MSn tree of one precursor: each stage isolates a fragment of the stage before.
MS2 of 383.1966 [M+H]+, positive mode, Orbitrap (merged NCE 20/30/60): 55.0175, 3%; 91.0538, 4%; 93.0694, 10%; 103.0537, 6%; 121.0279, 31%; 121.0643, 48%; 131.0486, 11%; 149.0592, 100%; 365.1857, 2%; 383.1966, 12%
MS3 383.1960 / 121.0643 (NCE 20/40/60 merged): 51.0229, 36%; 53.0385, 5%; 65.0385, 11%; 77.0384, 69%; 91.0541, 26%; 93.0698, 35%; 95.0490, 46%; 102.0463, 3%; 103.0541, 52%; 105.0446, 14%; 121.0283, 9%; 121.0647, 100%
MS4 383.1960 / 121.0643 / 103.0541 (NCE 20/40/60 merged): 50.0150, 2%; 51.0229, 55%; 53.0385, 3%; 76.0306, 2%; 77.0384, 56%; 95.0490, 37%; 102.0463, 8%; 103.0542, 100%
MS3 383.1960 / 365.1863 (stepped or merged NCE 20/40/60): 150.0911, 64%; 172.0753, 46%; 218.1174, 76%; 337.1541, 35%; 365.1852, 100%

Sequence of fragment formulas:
C22H27N2O4+, minus C14H18N2O3 gives C8H9O+, minus H2O gives C8H7+
C22H27N2O4+, minus H2O gives C22H25N2O3+
Predicted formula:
C22H26N2O4
What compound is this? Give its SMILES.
CCOc1ccc(N2CC(CNC(=O)c3ccccc3OCC)CC2=O)cc1
